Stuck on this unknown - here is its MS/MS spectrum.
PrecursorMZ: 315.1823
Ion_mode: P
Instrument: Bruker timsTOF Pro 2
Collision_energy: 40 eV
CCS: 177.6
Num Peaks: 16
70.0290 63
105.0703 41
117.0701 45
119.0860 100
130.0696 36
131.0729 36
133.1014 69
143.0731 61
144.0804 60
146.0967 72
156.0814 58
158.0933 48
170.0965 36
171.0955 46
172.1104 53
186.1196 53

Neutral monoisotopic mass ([M+H]+): 315.1823 - 1.0073 = 314.1750 Da
Of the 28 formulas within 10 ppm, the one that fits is C17H22N4O2 (+2.4 ppm, RDBE 9).
Annotated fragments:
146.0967 C10H12N+, loss of C7H11N3O2
143.0731 C10H9N+, loss of C7H14N3O2
133.1014 C10H13+, loss of C7H10N4O2
119.0860 C9H11+, loss of C8H12N4O2
70.0290 C3H4NO+, loss of C14H19N3O
Bond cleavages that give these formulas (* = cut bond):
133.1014 *CC(*)c1ccc(CC)cc1
119.0860 *C(*)c1ccc(CC)cc1
It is 4-(1-ethyl-1H-1,2,3-triazole-5-carbonyl)-2-(4-ethylphenyl)morpholine, C17H22N4O2; SMILES string CCc1ccc(C2CN(C(=O)c3cnnn3CC)CCO2)cc1.
